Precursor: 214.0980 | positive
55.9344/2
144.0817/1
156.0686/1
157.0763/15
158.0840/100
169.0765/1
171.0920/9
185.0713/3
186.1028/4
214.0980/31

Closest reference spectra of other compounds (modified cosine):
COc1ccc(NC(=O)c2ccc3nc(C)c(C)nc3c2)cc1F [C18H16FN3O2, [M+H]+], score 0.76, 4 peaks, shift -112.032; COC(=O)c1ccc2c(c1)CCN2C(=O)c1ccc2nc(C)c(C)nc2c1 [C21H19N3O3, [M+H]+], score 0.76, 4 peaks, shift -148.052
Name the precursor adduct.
[M+H]+
What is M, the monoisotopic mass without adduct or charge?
213.0902
Which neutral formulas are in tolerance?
C12H11N3O (+2.4 ppm), C9H12FN3O2 (-3.0 ppm)
Assigned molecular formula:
C12H11N3O
Any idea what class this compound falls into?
Pyrrolopyridines
Which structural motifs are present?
lactam, pyridine
Write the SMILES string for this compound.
c12cc(-c3ccncc3)[nH]c1CCNC2=O
Instrument:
Orbitrap ID-X
Energy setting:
NCE 45%
